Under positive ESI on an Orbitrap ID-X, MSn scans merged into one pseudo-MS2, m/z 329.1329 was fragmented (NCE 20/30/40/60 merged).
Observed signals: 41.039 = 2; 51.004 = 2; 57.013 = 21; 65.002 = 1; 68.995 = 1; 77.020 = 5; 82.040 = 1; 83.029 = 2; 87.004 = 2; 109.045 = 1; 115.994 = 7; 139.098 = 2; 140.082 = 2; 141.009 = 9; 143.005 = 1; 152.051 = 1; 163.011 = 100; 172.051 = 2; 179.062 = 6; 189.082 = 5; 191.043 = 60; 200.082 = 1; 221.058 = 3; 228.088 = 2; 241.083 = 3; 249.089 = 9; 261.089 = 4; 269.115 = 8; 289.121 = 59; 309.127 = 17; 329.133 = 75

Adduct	[M+H]+
Formula	C13H15F3N6O
Smiles	CCn1cc(C(=O)Nc2nnc(C)n2C2CC2)c(C(F)(F)F)n1
